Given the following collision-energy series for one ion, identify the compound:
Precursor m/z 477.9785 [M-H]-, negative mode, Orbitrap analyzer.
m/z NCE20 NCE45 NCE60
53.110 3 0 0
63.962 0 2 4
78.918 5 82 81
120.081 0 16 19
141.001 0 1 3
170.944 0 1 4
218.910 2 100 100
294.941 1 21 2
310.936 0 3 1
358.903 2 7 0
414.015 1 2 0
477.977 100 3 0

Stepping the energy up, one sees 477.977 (C20H17BrNO4S2-) lose its lead to 218.910 (C6H4BrO2S-).
Which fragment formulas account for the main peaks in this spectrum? 218.910 C6H4BrO2S-; 120.081 C8H10N-; 78.918 Br-
What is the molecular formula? C20H18BrNO4S2
What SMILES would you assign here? Cc1ccc(NS(=O)(=O)c2cccc(S(=O)(=O)c3ccc(Br)cc3)c2)c(C)c1
